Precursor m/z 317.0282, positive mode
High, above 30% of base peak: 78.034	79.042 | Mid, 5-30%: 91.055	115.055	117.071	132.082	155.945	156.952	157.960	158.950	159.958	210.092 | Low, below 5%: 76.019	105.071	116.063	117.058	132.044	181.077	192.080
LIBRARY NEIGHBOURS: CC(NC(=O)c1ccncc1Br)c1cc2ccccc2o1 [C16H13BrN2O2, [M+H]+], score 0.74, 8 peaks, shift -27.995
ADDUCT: [M+H]+
FORMULA: C15H13BrN2O
GROUPS: amide; benzene ring; pyridine; aryl bromide
SMILES: O=C(Nc1ccc2c(c1)CCC2)c1cncc(Br)c1
INSTRUMENT: Bruker timsTOF Pro 2
COLLISION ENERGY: 60 eV
CCS: 168.3
